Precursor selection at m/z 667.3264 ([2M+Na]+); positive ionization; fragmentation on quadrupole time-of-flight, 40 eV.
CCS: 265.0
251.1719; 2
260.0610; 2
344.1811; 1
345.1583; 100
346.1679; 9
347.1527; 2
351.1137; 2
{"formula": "C20H22N2O2", "fragments": "345.1583 C20H22N2NaO2+"}
